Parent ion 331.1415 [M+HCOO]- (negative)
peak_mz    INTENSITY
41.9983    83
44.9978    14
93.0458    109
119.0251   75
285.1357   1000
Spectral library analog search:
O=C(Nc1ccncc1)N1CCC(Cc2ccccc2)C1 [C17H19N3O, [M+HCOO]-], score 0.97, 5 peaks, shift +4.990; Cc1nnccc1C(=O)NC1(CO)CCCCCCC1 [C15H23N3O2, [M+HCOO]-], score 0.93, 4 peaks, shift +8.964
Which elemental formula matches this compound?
C15H18N4O2
Fragment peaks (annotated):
285.1357 C15H17N4O2-, 93.0458 C5H5N2-, 41.9983 CNO-
What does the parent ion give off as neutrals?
CH2O2 (formic acid from the adduct) to 285.1357
Can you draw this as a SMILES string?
Cn1cc(C(=O)Nc2ccncc2)c(C2CCOCC2)n1
MS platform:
Orbitrap ID-X, MSn scans merged into one pseudo-MS2
Which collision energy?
NCE 15/20/40/60 merged
